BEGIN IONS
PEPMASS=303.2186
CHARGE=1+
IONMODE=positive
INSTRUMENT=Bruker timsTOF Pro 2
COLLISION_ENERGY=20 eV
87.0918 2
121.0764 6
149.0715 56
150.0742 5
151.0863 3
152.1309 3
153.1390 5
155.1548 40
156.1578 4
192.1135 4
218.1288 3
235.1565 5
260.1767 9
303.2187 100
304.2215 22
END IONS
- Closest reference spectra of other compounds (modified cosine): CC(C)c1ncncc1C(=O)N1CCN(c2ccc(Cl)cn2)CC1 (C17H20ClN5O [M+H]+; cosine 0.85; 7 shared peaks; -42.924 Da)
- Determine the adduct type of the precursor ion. [M+H]+
- Neutral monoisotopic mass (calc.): 302.2107
- Give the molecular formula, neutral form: C17H26N4O
- Elemental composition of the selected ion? C17H27N4O+
- Compute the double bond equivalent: 7
- Which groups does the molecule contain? amide; tertiary amine; piperazine; pyrazole
- Proposed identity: 1-cyclopentyl-4-[2-(1-methyl-1H-pyrazol-4-yl)cyclopropanecarbonyl]piperazine
- SMILES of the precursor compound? Cn1cc(C2CC2C(=O)N2CCN(C3CCCC3)CC2)cn1
